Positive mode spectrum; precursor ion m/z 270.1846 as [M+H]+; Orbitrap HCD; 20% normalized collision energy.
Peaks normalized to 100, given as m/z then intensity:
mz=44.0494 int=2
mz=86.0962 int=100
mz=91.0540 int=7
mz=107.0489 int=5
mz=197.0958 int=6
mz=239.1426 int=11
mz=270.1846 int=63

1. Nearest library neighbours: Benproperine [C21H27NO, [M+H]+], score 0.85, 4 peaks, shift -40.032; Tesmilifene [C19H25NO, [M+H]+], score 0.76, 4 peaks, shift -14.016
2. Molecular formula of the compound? C18H23NO
3. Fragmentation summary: 239.1426 C17H19O+, 197.0958 C14H13O+, 107.0489 C7H7O+, 91.0540 C7H7+, 86.0962 C5H12N+
4. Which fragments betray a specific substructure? 91.0540 = benzyl/tropylium
5. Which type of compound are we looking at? Benzenoids > Benzene and substituted derivatives > Diphenylmethanes
6. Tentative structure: CNCCCCOc1ccccc1Cc1ccccc1
7. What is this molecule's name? Bifemelane
